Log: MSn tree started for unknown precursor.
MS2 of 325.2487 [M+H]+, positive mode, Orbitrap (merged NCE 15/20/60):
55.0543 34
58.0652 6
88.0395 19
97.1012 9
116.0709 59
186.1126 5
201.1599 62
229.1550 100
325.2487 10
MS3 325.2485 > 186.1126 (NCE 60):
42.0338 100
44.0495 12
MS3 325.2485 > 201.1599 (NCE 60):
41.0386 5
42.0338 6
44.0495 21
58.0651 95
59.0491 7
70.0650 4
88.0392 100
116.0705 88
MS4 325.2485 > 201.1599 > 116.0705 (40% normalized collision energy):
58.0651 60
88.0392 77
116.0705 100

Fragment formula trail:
C18H33N2O3+ -(C9H17N)-> C9H16NO3+
C18H33N2O3+ -(C8H12O)-> C10H21N2O2+ -(C5H11N)-> C5H10NO2+
1. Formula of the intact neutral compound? C18H32N2O3
2. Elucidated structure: CC(C)CC1C(=O)NCCCN1C(=O)COC1CCC(C)CC1
